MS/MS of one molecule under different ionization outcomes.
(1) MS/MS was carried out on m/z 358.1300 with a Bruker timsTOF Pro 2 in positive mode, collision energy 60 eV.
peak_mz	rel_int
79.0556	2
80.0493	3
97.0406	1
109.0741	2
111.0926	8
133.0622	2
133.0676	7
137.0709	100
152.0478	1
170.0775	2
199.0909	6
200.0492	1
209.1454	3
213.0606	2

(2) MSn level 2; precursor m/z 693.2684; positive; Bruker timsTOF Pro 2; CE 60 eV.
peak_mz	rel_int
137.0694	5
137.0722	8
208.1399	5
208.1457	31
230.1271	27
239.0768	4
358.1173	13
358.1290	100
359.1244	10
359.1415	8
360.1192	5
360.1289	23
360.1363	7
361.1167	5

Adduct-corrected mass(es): 335.1408 from 358.1300 as [M+Na]+, 335.1396 from 693.2684 as [2M+Na]+.
Formula	C17H22ClN3O2
Fragments	from the [2M+Na]+ precursor, 358.1290 C17H22ClN3NaO2+, 230.1271 C11H17N3NaO+
Smiles	CCC(CNC(=O)c1c(C)nn(C)c1C)Oc1ccccc1Cl
